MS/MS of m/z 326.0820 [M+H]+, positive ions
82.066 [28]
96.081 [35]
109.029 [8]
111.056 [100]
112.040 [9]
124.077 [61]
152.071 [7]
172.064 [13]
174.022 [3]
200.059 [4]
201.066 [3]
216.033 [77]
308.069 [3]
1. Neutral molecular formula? C13H15N3O5S
2. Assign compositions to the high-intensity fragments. 216.033 C8H10NO4S+, 111.056 C5H7N2O+, 82.066 C5H8N+
3. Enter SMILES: c1(S(=O)(=O)N(C)C)cc(C(=O)Nc2ccncc2O)c(C)o1
4. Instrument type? Bruker timsTOF Pro 2
5. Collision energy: 40 eV
